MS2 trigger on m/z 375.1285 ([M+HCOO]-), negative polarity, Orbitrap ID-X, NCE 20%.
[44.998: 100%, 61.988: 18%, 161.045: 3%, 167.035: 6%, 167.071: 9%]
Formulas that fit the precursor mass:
C15H22O8 (-3.5 ppm), C19H22O3S (+4.0 ppm), C17H24F2S2 (+4.7 ppm); 29 CHNOPSFCl formulas within 5 ppm
Which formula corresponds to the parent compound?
C15H22O8
Chemical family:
Organooxygen compounds / Carbohydrates and carbohydrate conjugates
Predicted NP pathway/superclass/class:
Shikimates and Phenylpropanoids / Phenylethanoids (C6-C2)
What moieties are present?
alcohol; methoxy; glycoside; benzene ring
Best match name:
Homovanillyl alcohol 4-O-glucoside
Any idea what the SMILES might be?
COc1cc(CCO)ccc1OC1OC(CO)C(O)C(O)C1O
